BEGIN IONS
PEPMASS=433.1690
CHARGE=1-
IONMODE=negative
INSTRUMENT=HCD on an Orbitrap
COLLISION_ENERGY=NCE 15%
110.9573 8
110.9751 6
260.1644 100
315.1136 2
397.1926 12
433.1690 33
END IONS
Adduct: [M+Cl]-
Neutral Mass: 398.2006
Precursor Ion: C23H27ClFN2O3-
Fragments: 397.1926 C23H26FN2O3-, 260.1644 C16H22NO2-
Neutral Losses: ClH (hydrogen chloride) to 397.1926
Formula: C23H27FN2O3
Rdbe: 11
Groups: amide, carbamate, benzene ring, aryl fluoride
Smiles: C(C)C(C(=O)NC1CCCC(OC(=O)Nc2ccc(F)cc2)C1)c1ccccc1
